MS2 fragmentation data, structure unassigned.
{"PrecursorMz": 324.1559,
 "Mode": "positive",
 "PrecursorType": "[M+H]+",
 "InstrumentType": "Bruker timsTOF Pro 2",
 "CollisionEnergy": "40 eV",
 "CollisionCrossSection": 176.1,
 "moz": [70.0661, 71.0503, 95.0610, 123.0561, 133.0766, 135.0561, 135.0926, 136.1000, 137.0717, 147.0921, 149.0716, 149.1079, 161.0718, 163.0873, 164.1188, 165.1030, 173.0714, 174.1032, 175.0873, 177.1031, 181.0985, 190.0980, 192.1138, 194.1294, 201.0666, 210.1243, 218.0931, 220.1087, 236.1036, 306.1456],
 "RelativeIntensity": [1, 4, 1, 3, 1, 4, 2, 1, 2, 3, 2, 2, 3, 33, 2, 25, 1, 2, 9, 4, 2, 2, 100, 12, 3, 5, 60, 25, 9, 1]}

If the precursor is [M+H]+, then M = 324.1559 - 1.0073 = 323.1486 Da.
Mass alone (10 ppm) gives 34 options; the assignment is C15H21N3O5, error +1.6 ppm, RDBE 7.
Interpretation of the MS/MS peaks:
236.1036 C11H14N3O3+, loss of C4H8O2
220.1087 C11H14N3O2+, loss of C4H8O3
218.0931 C11H12N3O2+, loss of C4H10O3
194.1294 C10H16N3O+, loss of C5H6O4
192.1138 C10H14N3O+, loss of C5H8O4
165.1030 C9H13N2O+, loss of C6H9NO4
163.0873 C9H11N2O+, loss of C6H11NO4
Substructure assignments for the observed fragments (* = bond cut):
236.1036 *C(=O)N1CCCC(c2nc(C)c(C(=O)O)[nH]2)C1
220.1087 *C(=O)c1[nH]c(C2CCCN(C(*)=O)C2)nc1C
218.0931 *C(=O)c1[nH]c(C2CCCN(C(*)=O)C2)nc1C
Note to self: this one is O=C(OC1CCOC1)N1CCCC(c2nc(C)c(C(=O)O)[nH]2)C1, C15H21N3O5.
